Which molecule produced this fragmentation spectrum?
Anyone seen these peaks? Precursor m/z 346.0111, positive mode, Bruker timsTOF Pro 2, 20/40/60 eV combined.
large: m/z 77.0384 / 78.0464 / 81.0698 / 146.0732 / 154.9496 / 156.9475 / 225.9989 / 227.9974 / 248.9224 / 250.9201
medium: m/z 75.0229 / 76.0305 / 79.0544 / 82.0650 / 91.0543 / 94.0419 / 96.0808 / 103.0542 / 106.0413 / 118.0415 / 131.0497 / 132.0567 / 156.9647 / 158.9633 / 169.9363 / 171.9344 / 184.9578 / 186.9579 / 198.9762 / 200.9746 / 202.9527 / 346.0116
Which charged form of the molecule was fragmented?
[M+H]+
Composition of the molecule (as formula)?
C13H16BrNO3S
Please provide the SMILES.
C=CCN(CC=C)S(=O)(=O)c1cc(Br)ccc1OC
